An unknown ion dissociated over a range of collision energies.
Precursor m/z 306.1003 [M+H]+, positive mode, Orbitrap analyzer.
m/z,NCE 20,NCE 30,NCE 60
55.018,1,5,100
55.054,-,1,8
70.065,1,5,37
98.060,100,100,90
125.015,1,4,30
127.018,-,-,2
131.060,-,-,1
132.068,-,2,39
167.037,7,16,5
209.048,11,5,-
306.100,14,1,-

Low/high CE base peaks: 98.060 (C5H8NO+) / 55.018 (C3H3O+).
1. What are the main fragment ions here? 209.048 C10H10ClN2O+; 167.037 C8H8ClN2+; 132.068 C8H8N2+; 125.015 C7H6Cl+; 98.060 C5H8NO+; 70.065 C4H8N+; 55.018 C3H3O+
2. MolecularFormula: C15H16ClN3O2
3. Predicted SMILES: O=C1CCCC(Cc2nc(Cc3cccc(Cl)c3)no2)N1
